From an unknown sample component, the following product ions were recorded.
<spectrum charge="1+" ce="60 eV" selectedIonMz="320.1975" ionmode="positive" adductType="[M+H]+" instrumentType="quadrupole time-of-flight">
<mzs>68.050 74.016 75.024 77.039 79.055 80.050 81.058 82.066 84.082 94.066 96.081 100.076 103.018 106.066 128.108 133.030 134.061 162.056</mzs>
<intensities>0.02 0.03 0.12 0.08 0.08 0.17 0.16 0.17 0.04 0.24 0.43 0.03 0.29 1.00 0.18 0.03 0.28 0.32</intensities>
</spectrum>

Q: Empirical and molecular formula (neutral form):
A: C17H25N3O3
Q: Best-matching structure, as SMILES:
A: CNC(=O)c1cccc(C(=O)N(C)CC2CC(OC)CN2C)c1
Q: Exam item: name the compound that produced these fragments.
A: N1-{[(2S,4S)-4-methoxy-1-methylpyrrolidin-2-yl]methyl}-N1,N3-dimethylbenzene-1,3-dicarboxamide
